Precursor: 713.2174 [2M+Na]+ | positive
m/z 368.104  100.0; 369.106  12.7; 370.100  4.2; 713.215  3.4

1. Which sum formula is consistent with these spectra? C19H20ClNO3
2. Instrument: Bruker timsTOF Pro 2
3. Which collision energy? 20 eV
4. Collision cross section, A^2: 252.1
